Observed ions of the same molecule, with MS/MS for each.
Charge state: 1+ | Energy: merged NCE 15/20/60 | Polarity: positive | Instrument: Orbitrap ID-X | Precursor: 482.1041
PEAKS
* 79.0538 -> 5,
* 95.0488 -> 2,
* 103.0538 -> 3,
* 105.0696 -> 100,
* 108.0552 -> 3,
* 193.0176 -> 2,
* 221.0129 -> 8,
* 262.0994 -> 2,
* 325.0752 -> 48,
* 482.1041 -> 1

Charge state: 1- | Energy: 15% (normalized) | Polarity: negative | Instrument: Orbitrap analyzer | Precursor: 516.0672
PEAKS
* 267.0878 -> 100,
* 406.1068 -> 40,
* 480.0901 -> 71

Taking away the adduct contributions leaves 481.0968 from 482.1041 as [M+H]+, 481.0978 from 516.0672 as [M+Cl]-.
FORMULA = C23H20ClN5O3S
FRAGMENTS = from the [M+Cl]- precursor, 480.0901 C23H19ClN5O3S-
SMILES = COc1ccc(NC(=O)CSc2nc3nccnc3c(=O)n2Cc2ccc(C)cc2)cc1Cl
NAME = N-(3-chloro-4-methoxyphenyl)-2-({3-[(4-methylphenyl)methyl]-4-oxo-3,4-dihydropteridin-2-yl}sulfanyl)acetamide
